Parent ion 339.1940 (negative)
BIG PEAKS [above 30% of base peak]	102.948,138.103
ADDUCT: [M-H]-
CANDIDATE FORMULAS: C18H24N6O (+0.3 ppm), C16H29N4O2P (-4.5 ppm), C15H30F2N2O2S (+4.9 ppm); 18 CHNOPSFCl formulas within 5 ppm
FORMULA: C18H24N6O
PRECURSOR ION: C18H23N6O-
SMILES: Cc1cccc(Nc2nc(NC3CCCCC3N)ncc2C(N)=O)c1
INSTRUMENT: Orbitrap ID-X
COLLISION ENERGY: 45% (normalized)
